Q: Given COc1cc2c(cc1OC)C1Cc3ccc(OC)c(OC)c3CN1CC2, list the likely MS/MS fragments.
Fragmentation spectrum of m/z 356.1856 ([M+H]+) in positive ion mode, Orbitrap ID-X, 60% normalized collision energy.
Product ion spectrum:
Product m/z	I
192.101	1.00
177.078	0.26
176.070	0.26
148.075	0.15
150.067	0.14
165.091	0.10
131.073	0.06
159.067	0.06
190.086	0.05
105.069	0.04
133.064	0.03
135.044	0.03
134.072	0.02
151.075	0.02
160.075	0.02
